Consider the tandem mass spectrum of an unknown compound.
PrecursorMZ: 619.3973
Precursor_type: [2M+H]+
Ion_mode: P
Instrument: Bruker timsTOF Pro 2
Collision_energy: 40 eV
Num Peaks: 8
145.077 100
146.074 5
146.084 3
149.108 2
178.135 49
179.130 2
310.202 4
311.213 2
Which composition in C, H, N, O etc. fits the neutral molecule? C18H23N5
Elucidated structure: Cc1ccn2c(CNCC3CCCn4cc(C)nc43)cnc2c1
Annotated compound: ({2-methyl-5H,6H,7H,8H-imidazo[1,2-a]pyridin-8-yl}methyl)({7-methylimidazo[1,2-a]pyridin-3-yl}methyl)amine
